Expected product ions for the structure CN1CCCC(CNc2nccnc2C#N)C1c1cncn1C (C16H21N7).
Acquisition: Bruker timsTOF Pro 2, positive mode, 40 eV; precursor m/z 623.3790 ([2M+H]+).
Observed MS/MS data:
312.1934 100
230.1424 9
110.0974 18
83.0602 15
